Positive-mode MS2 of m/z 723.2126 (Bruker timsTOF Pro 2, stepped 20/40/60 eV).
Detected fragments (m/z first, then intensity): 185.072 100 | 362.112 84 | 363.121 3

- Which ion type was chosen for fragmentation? [2M+H]+
- Neutral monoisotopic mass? 361.1038
- Provide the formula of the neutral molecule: C18H14F3N3O2
- Assigned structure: Cc1cc(C(=O)Nc2ccc(OC(F)(F)F)cc2)nn1-c1ccccc1
